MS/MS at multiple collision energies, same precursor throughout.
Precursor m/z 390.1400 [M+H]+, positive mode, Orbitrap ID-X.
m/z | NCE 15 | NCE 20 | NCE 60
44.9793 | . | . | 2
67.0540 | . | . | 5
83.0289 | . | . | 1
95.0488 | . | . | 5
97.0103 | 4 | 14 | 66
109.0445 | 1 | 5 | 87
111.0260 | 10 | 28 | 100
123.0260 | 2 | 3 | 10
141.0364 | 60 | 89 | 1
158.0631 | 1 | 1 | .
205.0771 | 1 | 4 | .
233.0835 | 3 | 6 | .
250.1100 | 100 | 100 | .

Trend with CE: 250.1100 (C11H13FN5O+) dominant early, 111.0260 (C6H7S+) dominant late.
Label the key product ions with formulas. 250.1100 C11H13FN5O+, 141.0364 C7H9OS+, 111.0260 C6H7S+, 109.0445 C7H6F+, 97.0103 C5H5S+. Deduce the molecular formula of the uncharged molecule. C18H20FN5O2S. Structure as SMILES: Cc1c(NC(=O)NC(CCO)c2cccs2)nnn1Cc1ccccc1F.
